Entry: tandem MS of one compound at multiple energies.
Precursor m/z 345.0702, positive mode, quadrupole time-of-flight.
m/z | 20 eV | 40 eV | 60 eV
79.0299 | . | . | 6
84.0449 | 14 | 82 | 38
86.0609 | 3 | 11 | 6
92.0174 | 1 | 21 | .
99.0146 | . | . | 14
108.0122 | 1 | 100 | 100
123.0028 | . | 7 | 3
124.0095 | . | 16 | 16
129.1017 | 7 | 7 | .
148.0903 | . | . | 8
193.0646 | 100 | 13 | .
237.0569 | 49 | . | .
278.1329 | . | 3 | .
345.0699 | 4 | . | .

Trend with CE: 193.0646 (C6H13N2O3S+) dominant early, 108.0122 (C2H6NO2S+) dominant late.
How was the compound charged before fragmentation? [M+H]+
What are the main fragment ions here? 193.0646 C6H13N2O3S+; 124.0095 C5H4N2S+; 108.0122 C2H6NO2S+; 92.0174 C2H6NOS+; 86.0609 C4H8NO+; 84.0449 C4H6NO+
Which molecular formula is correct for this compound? C12H16N4O4S2
Enter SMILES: CN(C)S(=O)(=O)N1CCOCC1c1nc(-c2cccs2)no1
